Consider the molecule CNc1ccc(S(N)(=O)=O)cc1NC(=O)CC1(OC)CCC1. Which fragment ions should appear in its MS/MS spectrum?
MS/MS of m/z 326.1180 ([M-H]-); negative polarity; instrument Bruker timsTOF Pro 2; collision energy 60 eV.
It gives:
63.963:3 77.965:7 78.035:2 78.974:69 79.981:20 105.046:21 106.053:5 117.046:7 120.069:100 121.041:37 121.078:3 135.057:6 136.065:15 136.087:2 169.008:17 183.024:3 184.032:18 185.026:16 196.019:11 200.050:6
Ion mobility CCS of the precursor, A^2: 180.5
